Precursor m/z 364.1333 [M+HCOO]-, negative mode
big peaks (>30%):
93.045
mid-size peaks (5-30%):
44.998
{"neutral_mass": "319.1354", "formula": "C16H21N3O2S", "precursor_ion": "C17H22N3O4S-", "smiles": "CC(C)(C)c1ccc(S(=O)(=O)N2CCc3nc[nH]c3C2)cc1", "instrument": "Orbitrap ID-X", "collision_energy": "NCE 60%"}
